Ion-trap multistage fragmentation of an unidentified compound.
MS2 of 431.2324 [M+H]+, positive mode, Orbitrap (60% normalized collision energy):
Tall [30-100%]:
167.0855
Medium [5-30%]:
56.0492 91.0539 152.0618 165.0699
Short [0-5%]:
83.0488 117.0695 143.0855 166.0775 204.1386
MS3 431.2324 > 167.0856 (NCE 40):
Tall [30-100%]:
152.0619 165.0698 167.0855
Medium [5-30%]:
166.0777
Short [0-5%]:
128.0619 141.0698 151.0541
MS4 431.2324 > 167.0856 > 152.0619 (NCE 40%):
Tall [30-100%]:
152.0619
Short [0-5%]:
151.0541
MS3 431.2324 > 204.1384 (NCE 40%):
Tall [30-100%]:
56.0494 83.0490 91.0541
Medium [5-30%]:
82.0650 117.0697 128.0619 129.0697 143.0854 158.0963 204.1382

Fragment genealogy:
C27H31N2O3+ -(C14H20N2O3)-> C13H11+ -(CH3)-> C12H8+
C27H31N2O3+ -(C14H13NO2)-> C13H18NO+
1. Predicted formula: C27H30N2O3
2. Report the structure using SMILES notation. C1COCCC1C(O)(CNC(=O)NC(c1ccccc1)c1ccccc1)c1ccccc1
